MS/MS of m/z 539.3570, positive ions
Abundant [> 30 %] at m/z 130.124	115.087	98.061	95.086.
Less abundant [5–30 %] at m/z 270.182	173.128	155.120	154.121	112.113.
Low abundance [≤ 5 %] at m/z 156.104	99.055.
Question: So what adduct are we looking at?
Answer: [2M+H]+
Question: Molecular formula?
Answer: C13H23N3O3
Question: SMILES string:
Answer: CN1CC(NC(=O)NCC2CCC(C)(C)O2)CC1=O
Question: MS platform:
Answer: Bruker timsTOF Pro 2
Question: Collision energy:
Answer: 60 eV
Question: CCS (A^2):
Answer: 228.6
